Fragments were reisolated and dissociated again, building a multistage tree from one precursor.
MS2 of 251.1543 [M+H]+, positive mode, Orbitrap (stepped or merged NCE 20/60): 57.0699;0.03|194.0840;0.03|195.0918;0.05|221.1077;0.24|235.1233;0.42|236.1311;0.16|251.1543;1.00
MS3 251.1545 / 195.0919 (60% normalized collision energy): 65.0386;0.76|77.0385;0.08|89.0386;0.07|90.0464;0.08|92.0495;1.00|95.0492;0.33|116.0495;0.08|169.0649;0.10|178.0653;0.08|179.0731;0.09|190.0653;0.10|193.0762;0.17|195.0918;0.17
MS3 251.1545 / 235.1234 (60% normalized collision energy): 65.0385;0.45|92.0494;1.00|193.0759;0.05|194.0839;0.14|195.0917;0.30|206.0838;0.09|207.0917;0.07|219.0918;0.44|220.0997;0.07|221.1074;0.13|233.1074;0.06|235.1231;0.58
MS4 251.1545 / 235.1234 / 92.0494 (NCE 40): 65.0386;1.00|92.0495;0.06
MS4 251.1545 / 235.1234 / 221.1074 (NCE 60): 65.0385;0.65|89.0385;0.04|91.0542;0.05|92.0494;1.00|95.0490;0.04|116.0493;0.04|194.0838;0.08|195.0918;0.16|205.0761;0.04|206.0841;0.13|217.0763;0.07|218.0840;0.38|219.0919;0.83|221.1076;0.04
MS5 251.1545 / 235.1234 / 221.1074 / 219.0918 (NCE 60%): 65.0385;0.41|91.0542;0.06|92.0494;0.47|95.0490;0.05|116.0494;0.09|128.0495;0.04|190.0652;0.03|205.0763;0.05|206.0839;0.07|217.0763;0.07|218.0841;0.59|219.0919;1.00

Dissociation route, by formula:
C17H19N2+, minus C4H8 gives C13H11N2+
C17H19N2+, minus CH4 gives C16H15N2+, minus CH2 gives C15H13N2+, minus H2 gives C15H11N2+
- State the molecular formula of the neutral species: C17H18N2
- Which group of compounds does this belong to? Benzimidazoles / Phenylbenzimidazoles
- Suggested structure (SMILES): c1ccc2[nH]c(-c3ccc(C(C)(C)C)cc3)nc2c1
